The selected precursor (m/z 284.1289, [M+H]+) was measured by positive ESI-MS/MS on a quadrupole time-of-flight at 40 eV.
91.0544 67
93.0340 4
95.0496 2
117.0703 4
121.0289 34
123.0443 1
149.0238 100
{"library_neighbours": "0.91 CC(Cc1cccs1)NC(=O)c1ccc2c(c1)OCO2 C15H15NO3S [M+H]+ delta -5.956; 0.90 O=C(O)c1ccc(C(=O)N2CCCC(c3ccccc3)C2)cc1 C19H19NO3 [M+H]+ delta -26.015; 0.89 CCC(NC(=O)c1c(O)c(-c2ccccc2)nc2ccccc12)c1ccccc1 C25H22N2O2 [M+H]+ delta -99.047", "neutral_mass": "283.1208", "candidate_formulas": "C14H18FNO4 (-1.3 ppm), C17H17NO3 (+2.8 ppm), C15H14FN5 (-6.0 ppm), C14H21NO3S (-9.2 ppm); 24 CHNOPSFCl formulas within 10 ppm", "formula": "C17H17NO3", "precursor_ion": "C17H18NO3+", "smiles": "O=C(NCCCc1ccccc1)c1ccc2c(c1)OCO2", "name": "N-(3-phenylpropyl)-1,3-dioxaindane-5-carboxamide"}
